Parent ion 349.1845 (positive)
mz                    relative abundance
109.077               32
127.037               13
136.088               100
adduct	[M+H]+
candidate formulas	C18H22F2N4O (+3.0 ppm), C12H24N6O6 (+4.3 ppm), C12H27ClF2N4O3 (+9.3 ppm), C11H27F2N4O4P (+9.8 ppm), C12H27F3N4O2S (-9.9 ppm); 42 CHNOPSFCl formulas within 10 ppm
formula	C18H22F2N4O
fragments	127.037 C7H5F2+
rdbe	9
smiles	CCCN(Cc1ccc(F)cc1F)C(=O)C1NCCc2c1cnn2C
name	N-[(2,4-difluorophenyl)methyl]-1-methyl-N-propyl-1H,4H,5H,6H,7H-pyrazolo[4,3-c]pyridine-4-carboxamide
instrument	Bruker timsTOF Pro 2
collision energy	60 eV
ccs	182.9
